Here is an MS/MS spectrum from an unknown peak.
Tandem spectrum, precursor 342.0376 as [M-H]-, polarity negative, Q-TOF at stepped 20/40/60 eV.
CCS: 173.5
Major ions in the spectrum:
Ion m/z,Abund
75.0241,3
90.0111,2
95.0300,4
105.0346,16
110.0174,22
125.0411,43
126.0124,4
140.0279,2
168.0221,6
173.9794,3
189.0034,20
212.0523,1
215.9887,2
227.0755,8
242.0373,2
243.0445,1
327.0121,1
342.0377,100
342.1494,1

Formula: C15H15ClFNO3S
Smiles: COc1ccc(S(=O)(=O)Nc2c(C)cc(Cl)cc2C)c(F)c1
